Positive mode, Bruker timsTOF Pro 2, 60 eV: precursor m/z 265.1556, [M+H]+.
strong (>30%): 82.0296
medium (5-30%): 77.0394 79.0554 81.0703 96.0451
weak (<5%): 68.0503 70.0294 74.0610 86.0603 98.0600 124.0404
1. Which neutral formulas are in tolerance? C14H20N2O3 (+3.5 ppm), C9H21ClN6O (+6.8 ppm), C8H21N6O2P (+7.4 ppm); 12 CHNOPSFCl formulas within 10 ppm
2. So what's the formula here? C14H20N2O3
3. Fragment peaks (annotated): 96.0451 C5H6NO+, 82.0296 C4H4NO+, 81.0703 C6H9+, 79.0554 C6H7+, 77.0394 C6H5+, 70.0294 C3H4NO+
4. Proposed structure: Cc1cc(CC(=O)N2CCOCC2C2CCC2)on1
